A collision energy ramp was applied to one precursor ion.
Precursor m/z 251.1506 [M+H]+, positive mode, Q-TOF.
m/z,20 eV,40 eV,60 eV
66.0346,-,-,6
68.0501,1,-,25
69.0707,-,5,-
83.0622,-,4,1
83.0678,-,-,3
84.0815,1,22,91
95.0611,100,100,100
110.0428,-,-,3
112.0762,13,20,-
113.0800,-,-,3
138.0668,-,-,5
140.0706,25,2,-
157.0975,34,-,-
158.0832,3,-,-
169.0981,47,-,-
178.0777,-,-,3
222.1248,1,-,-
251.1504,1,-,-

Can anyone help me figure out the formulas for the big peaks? 169.0981 C8H13N2O2+; 157.0975 C7H13N2O2+; 140.0706 C7H10NO2+; 112.0762 C6H10NO+; 95.0611 C5H7N2+; 84.0815 C5H10N+; 68.0501 C4H6N+
Suggest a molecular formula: C12H18N4O2
Structure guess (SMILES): Cc1n[nH]cc1CNC(=O)C1(C)CCCNC1=O
Assigned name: 3-methyl-N-[(3-methyl-1H-pyrazol-4-yl)methyl]-2-oxopiperidine-3-carboxamide
